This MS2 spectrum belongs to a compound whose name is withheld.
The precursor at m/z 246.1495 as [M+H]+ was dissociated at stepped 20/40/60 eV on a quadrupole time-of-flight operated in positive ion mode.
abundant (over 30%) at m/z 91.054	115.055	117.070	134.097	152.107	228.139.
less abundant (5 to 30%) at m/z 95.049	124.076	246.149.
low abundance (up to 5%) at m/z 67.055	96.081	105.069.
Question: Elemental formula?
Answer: C15H19NO2
Question: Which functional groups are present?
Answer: amide; alcohol; benzene ring
Question: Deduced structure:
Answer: O=C(NCC(CO)c1ccccc1)C1CC=CC1
